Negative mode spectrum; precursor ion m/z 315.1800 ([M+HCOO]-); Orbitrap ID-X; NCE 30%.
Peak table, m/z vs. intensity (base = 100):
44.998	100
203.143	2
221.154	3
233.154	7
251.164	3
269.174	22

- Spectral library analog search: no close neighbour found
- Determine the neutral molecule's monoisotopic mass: 270.1831
- Which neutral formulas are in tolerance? C16H27FS (+0.2 ppm), C8H23FN6O3 (+0.9 ppm), C13H25F3O2 (+4.2 ppm), C15H26O4 (-4.9 ppm)
- Elemental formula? C15H26O4
- Which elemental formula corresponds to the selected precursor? C16H27O6-
- Write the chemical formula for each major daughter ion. 269.174 C15H25O4-, 233.154 C15H21O2-
- Neutral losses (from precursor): CH2O2 (formic acid from the adduct) to 269.174
- How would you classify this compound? Organic oxygen compounds > Organooxygen compounds > Alcohols and polyols
- Biosynthetic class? Terpenoids > Sesquiterpenoids > Drimane sesquiterpenoids
- Moieties: alcohol
- In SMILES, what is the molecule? CC1(C)CCCC2(C)C1C(O)C=C(CO)C2(O)CO
- So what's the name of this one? 12-Hydroxy-6-epi-albrassitriol
